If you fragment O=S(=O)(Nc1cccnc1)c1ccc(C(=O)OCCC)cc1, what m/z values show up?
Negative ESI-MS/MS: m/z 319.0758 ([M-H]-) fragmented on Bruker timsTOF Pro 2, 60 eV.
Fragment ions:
> mass=90.0349, height=102
> mass=91.0311, height=409 = C5H3N2-
> mass=92.0273, height=198 = C6H4O-
> mass=92.0386, height=204 = C5H4N2-
> mass=93.0459, height=776 = C5H5N2-
> mass=167.0622, height=1000
> mass=168.0690, height=714
> mass=169.0769, height=319
Collision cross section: 178.7
